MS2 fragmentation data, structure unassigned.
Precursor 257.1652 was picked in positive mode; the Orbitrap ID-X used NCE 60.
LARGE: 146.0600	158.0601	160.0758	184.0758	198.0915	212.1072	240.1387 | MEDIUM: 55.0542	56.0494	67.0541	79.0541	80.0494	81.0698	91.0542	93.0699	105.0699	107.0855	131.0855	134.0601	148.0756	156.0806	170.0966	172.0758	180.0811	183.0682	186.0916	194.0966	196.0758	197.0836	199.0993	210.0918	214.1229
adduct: [M+H]+
neutral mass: 256.1576
formula: C16H20N2O
groups: secondary amine; pyridine; piperidine
name: huperzine b
smiles: CC1=CC2Cc3[nH]c(=O)ccc3C3(C1)NCCCC23
